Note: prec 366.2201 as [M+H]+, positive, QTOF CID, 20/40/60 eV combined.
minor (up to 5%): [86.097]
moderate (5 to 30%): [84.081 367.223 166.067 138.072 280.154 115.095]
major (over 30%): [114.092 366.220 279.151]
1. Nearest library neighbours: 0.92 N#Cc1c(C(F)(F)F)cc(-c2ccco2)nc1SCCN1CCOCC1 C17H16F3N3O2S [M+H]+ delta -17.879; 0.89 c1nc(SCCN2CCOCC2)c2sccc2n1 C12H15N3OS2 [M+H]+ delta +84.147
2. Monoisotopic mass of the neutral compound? 365.2115
3. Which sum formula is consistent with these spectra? C19H28FN3O3
4. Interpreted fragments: 279.151 C15H20FN2O2+, 166.067 C9H9FNO+, 138.072 C8H9FN+, 114.092 C6H12NO+, 84.081 C5H10N+
5. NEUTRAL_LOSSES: C4H9NO (morpholine) to 279.151
6. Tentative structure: N(CC(c1cccc(F)c1)N1CCOCC1)C(=O)C1COCCN1CC
